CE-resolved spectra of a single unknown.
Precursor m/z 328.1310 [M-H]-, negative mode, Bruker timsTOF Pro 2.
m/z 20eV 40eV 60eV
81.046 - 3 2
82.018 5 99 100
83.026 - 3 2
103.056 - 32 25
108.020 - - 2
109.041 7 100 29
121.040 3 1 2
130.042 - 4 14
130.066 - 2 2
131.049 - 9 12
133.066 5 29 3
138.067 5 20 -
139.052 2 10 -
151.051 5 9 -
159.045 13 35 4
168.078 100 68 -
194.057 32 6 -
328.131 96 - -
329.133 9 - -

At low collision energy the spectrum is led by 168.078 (C7H10N3O2-); at high energy, 82.018 (C3H2N2O-) takes over.
formula: C17H19N3O4
smiles: O=C(Cc1ccc2c(c1)COC2)NC1COCC1Oc1cn[nH]c1
